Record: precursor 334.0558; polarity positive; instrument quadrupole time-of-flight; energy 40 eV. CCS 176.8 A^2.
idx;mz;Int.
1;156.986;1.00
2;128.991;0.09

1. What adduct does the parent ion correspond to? [M+H]+
2. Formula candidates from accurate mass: C10H16N5O2PS2 (+0.7 ppm), C16H10ClF2N3O (+1.4 ppm), C9H21ClN3O2PS2 (-4.8 ppm), C14H18Cl2NO2P (+9.9 ppm); 85 CHNOPSFCl formulas within 10 ppm
3. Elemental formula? C16H10ClF2N3O
4. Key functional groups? amide; benzene ring; pyrazole; aryl fluoride; aryl chloride
5. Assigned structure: O=C(Nc1cnn(-c2ccccc2F)c1)c1cc(Cl)ccc1F
